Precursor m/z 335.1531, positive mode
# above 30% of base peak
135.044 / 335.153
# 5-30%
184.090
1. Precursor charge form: [M+H]+
2. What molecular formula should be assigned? C16H22N4O2S
3. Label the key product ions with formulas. 184.090 C8H14N3S+; 135.044 C8H7O2+
4. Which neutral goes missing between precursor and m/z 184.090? C8H9NO2
5. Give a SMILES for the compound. CCCCn1c(CNC(=O)c2ccc(OC)cc2)nnc1SC
6. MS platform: Orbitrap ID-X
7. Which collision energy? NCE 20%
